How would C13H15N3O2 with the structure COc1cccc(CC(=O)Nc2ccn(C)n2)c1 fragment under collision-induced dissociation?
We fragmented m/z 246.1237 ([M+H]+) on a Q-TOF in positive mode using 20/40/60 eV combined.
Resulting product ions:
STRONG	91.055, 98.072, 121.065, 228.114
MEDIUM	77.039, 78.046, 246.124
WEAK	65.039, 81.045, 83.048, 106.042
Collision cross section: 157.5
